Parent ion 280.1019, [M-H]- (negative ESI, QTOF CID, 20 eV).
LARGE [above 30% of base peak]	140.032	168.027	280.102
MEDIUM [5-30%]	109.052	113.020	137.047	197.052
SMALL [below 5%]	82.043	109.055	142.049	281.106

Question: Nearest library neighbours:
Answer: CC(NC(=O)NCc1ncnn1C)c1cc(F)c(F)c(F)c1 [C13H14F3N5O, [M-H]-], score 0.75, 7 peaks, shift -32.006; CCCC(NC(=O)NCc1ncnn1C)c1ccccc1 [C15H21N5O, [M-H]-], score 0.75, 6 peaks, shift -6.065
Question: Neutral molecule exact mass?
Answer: 281.1088
Question: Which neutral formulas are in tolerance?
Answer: C14H17ClFN3 (-1.2 ppm), C12H13F2N5O (+1.3 ppm), C14H19NO3S (+2.2 ppm), C9H20ClN5OS (+5.2 ppm), C11H23NO3S2 (-9.8 ppm); 19 CHNOPSFCl formulas within 10 ppm
Question: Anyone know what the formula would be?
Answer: C12H13F2N5O
Question: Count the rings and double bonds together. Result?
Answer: 8
Question: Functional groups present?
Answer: urea; benzene ring; aryl fluoride
Question: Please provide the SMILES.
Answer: Cn1ncnc1CNC(=O)NCc1cc(F)cc(F)c1
